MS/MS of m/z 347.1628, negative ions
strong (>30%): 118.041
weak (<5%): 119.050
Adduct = [M-H]-
Neutral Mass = 348.1699
Candidate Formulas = C19H20N6O (+0.6 ppm), C17H30FO2PS (+3.6 ppm), C9H26FN6O5P (+4.1 ppm), C21H29ClS (+6.4 ppm), C13H24F4N2O4 (+8.2 ppm); 55 CHNOPSFCl formulas within 10 ppm
Formula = C19H20N6O
Smiles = O=C(NC1CCN(Cc2ccccc2)C1)c1cccnc1-n1cncn1
Instrument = Bruker timsTOF Pro 2
Collision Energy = 60 eV
Ccs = 189.1
